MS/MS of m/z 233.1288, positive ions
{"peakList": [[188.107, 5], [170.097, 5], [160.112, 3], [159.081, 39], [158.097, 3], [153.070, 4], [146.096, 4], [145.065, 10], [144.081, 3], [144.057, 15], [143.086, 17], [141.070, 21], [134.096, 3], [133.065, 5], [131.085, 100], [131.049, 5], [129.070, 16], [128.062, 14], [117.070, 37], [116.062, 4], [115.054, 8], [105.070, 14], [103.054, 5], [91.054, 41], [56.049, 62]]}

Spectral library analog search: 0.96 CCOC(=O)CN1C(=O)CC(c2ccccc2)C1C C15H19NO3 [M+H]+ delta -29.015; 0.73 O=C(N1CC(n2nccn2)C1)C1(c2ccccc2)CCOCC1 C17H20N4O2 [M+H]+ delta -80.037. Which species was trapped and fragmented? [M+H]+. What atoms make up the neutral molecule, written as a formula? C13H16N2O2. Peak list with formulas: 131.085 C10H11+, 91.054 C7H7+, 56.049 C3H6N+. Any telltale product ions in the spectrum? 91.054 = benzyl/tropylium. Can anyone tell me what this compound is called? E1R. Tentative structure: CC1C(c2ccccc2)CC(=O)N1CC(N)=O. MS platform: Orbitrap ID-X. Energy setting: NCE 60%.
